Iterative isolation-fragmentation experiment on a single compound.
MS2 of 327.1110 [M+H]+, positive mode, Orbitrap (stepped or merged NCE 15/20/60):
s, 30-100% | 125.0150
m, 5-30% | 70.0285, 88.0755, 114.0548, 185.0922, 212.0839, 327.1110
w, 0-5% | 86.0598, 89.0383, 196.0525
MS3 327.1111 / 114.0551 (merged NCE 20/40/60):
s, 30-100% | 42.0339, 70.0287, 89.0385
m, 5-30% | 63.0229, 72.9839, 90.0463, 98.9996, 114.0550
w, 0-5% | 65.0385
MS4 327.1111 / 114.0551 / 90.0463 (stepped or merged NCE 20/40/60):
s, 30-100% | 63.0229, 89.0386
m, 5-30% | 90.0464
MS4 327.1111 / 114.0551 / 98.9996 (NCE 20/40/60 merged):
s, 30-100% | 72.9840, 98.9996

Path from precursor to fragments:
C15H20ClN2O4+, minus C10H12ClNO2 gives C5H8NO2+
1. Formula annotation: C15H19ClN2O4
2. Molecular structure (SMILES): O=C(O)CCN(Cc1ccc(Cl)cc1)C(=O)N1CCOCC1
